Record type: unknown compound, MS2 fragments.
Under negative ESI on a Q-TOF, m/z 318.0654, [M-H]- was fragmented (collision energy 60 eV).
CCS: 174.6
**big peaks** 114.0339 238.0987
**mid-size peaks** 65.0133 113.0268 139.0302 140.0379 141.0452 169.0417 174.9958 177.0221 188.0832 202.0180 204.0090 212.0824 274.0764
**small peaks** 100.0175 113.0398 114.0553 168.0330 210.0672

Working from [M-H]-: M = 318.0654 + 1.0073 = 319.0727 Da.
Accurate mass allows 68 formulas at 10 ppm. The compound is C15H14ClN3O3 (+1.0 ppm, 10 rings plus double bonds).
Diagnostic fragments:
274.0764 C14H13ClN3O-, loss of carbon dioxide (CO2)
238.0987 C14H12N3O-, loss of CHClO2
212.0824 C12H10N3O-, loss of C3H3ClO2
177.0221 C9H6ClN2-, loss of C6H7NO3
141.0452 C9H5N2-, loss of C6H8ClNO3
140.0379 C9H4N2-, loss of C6H9ClNO3
139.0302 C9H3N2-, loss of C6H10ClNO3
Fragmentation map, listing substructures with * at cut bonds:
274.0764 *C1CCCN1C(=O)c1cc(-c2ccccc2Cl)[nH]n1
238.0987 *c1ccccc1-c1cc(C(=O)N2CCCC2*)n[nH]1
177.0221 *c1cc(-c2ccccc2Cl)[nH]n1
141.0452 *c1cc(-c2ccccc2*)[nH]n1
Solution: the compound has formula C15H14ClN3O3 and SMILES n1[nH]c(-c2ccccc2Cl)cc1C(=O)N1CCCC1C(=O)O.
